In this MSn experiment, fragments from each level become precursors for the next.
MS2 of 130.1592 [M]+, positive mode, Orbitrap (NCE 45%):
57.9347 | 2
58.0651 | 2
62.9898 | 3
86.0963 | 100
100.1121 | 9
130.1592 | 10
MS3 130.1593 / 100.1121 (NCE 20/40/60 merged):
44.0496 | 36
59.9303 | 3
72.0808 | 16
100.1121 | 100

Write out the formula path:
C8H20N+, minus C2H6 gives C6H14N+
1. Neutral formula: C8H20N+
2. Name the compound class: Organonitrogen compounds / Quaternary ammonium salts
3. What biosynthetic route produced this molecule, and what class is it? Fatty acids; Fatty acyls
4. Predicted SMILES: CC[N+](CC)(CC)CC
5. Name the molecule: Tetraethylammonium
6. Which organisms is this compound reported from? Allium sativum
